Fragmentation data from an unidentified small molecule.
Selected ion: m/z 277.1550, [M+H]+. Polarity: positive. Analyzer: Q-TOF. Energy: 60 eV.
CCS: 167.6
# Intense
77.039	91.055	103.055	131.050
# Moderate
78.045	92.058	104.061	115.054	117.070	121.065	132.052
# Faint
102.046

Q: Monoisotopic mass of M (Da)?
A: 276.1474
Q: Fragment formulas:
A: 131.050 C9H7O+, 115.054 C9H7+, 103.055 C8H7+, 91.055 C7H7+, 77.039 C6H5+
Q: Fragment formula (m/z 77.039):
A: C6H5+
Q: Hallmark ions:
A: 91.055 = benzyl/tropylium, 77.039 = phenyl
Q: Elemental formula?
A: C15H20N2O3
Q: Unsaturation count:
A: 7
Q: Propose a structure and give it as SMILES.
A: COC(=O)c1ccc(CCN2CCCC2C(N)=O)cc1
